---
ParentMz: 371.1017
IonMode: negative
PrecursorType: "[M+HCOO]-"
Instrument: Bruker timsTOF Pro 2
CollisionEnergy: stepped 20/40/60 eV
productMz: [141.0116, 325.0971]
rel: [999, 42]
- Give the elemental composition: C15H19ClN2O4
- Annotated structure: COC1CC(C(N)=O)N(C(=O)COc2ccc(Cl)cc2C)C1
